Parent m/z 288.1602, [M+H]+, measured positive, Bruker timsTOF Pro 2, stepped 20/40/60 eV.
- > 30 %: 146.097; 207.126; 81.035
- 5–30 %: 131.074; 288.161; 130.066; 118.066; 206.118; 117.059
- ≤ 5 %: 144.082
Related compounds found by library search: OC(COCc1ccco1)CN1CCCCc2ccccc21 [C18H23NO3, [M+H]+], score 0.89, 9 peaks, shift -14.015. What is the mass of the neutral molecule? 287.1521. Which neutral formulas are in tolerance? C10H21N7OS (+0.3 ppm), C17H21NO3 (+2.7 ppm), C15H18FN5 (-5.9 ppm), C12H21F4NO2 (+7.2 ppm), C12H19F2N5O (-9.9 ppm); 17 CHNOPSFCl formulas within 10 ppm. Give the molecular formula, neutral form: C17H21NO3. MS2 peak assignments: 207.126 C12H17NO2+; 146.097 C10H12N+; 81.035 C5H5O+. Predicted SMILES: CC1Cc2ccccc2N1CC(O)COCc1ccco1.
